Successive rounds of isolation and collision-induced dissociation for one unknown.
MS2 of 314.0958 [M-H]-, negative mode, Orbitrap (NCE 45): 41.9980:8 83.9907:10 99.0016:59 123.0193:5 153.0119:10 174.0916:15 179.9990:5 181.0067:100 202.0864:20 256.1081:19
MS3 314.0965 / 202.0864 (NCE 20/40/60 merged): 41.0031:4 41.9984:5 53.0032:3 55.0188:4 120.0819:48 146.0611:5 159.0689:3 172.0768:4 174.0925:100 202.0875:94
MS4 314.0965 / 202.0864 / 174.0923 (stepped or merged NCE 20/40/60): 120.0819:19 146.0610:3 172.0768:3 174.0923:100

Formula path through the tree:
C16H16N3O2S-, minus C4H4N2S gives C12H12NO2-, minus CO gives C11H12NO-
FORMULA: C16H17N3O2S
SMILES: Cc1cc(C)cc(N2CC(C(=O)Nc3nccs3)CC2=O)c1
